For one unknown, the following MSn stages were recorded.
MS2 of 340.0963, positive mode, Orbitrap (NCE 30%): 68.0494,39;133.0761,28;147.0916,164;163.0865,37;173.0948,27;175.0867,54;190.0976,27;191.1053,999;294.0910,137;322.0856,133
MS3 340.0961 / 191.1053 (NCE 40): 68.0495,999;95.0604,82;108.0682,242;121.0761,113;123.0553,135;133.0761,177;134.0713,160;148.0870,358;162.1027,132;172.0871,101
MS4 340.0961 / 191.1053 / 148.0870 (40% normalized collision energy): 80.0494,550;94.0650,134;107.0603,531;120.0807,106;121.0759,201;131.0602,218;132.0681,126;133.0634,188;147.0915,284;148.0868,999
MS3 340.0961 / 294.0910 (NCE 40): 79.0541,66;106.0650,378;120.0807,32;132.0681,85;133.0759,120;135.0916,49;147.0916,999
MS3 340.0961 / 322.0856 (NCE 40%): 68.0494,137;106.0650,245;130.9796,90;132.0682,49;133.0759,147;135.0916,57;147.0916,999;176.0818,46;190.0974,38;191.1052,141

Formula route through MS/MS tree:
C14H18N3O5S+, minus C4H5O4S gives C10H13N3O+, minus C2H3O gives C8H10N3+
C14H18N3O5S+, minus CH2O2 gives C13H16N3O3S+
C14H18N3O5S+, minus H2O gives C14H16N3O4S+
{"adduct": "[M+H]+", "formula": "C14H17N3O5S", "smiles": "Cn1cc(C(=O)O)c(C2CCCN(S(=O)(=O)c3ccoc3)C2)n1"}
